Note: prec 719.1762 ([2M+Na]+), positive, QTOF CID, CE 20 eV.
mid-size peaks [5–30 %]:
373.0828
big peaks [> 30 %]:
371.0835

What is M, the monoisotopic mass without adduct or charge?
348.0932
What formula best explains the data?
C20H16N2O2S
Total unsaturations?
14
